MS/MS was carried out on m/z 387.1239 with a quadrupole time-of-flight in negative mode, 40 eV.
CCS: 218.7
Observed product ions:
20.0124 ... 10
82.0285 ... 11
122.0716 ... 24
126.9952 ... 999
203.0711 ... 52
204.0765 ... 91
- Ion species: [M-H]-
- Candidate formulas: C12H21ClN10OS (+0.7 ppm), C19H21ClN4O3 (+2.5 ppm), C17H23ClF2N4S (+3.0 ppm); 140 CHNOPSFCl formulas within 10 ppm
- Neutral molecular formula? C19H21ClN4O3
- Fragmentation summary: 204.0765 C10H10N3O2-, 126.9952 C6H4ClO-
- Note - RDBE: 11
- Functional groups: amide; lactam; benzene ring; pyrimidine; aryl chloride
- Any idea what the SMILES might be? CCc1ncc(NC(=O)C2CC(=O)N(CCOc3ccccc3Cl)C2)cn1
